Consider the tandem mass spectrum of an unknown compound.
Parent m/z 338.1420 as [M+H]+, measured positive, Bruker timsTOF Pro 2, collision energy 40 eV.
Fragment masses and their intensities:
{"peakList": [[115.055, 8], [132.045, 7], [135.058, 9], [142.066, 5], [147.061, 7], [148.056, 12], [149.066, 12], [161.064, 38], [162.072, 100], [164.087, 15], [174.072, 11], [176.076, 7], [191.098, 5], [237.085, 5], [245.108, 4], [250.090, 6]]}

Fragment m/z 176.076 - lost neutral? C8H8N3O. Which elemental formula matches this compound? C18H16FN5O. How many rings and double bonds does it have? 13. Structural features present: amide; benzene ring; indole; aryl fluoride. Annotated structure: O=C(Cn1nnc2ccccc21)NCCc1c[nH]c2ccc(F)cc12. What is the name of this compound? 2-(1H-1,2,3-benzotriazol-1-yl)-N-[2-(5-fluoro-1H-indol-3-yl)ethyl]acetamide.
